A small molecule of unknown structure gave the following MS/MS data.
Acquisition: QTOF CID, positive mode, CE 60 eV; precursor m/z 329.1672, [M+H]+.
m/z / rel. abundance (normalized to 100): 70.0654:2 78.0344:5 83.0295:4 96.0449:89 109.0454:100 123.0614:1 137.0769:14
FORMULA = C19H21FN2O2
GROUPS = amide; benzene ring; pyridine; pyrrolidine; aryl fluoride
SMILES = C(=O)(N1CCC(Oc2cccnc2)C1)C(C)(C)c1cccc(F)c1
NAME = 2-(3-fluorophenyl)-2-methyl-1-[3-(pyridin-3-yloxy)pyrrolidin-1-yl]propan-1-one
